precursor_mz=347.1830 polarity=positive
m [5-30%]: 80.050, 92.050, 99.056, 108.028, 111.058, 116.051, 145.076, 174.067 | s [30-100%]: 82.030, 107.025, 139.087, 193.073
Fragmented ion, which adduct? [M+H]+
Give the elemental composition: C16H22N6O3
Unsaturation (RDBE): 9
Connectivity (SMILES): CN1CCN(C2CCN(c3c(C#N)c(=O)n(C)c(=O)n3C)CC2)C1=O
Instrument: Bruker timsTOF Pro 2
Energy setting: 60 eV
CCS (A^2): 180.1
